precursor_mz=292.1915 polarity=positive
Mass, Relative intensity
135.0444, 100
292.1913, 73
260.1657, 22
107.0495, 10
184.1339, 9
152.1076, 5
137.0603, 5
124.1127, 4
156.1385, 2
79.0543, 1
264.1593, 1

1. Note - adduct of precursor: [M+H]+
2. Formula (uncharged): C17H25NO3
3. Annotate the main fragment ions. 260.1657 C16H22NO2+; 135.0444 C8H7O2+; 107.0495 C7H7O+
4. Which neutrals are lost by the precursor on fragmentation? CH4O (methanol) to 260.1657
5. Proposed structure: COCCC1CCCCN(C(=O)c2ccoc2C2CC2)C1
6. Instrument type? Bruker timsTOF Pro 2
7. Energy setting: 20 eV
8. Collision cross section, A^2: 167.4
